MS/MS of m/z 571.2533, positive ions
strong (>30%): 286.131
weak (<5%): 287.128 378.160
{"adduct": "[2M+H]+", "formula": "C14H15N5O2", "instrument": "Bruker timsTOF Pro 2", "collision_energy": "20 eV", "ccs": "285.3"}
